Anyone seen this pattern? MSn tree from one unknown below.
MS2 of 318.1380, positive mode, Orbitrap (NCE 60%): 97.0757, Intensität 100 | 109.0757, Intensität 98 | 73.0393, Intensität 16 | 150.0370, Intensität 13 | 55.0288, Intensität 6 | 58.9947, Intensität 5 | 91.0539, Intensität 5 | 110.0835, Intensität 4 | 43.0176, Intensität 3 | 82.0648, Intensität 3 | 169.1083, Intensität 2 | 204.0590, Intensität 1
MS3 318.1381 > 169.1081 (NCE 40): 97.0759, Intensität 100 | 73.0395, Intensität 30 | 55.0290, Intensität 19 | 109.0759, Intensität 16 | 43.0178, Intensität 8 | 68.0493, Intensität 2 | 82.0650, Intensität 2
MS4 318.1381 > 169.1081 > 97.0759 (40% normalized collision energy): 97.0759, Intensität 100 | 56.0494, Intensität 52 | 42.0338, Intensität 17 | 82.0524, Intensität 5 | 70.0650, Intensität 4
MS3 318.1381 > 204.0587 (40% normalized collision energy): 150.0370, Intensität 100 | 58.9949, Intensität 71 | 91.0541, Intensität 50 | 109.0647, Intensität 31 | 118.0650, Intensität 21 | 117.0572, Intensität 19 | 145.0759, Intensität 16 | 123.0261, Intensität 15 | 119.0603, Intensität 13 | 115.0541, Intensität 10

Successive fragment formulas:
C15H20N5OS+ -(C8H7NS)-> C7H13N4O+ -(C2H4N2O)-> C5H9N2+
C15H20N5OS+ -(C5H10N2O)-> C10H10N3S+
Adduct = [M+H]+
Formula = C15H19N5OS
Smiles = n1(CC(=O)NNC(=S)Nc2cccc(C)c2)nc(C)cc1C
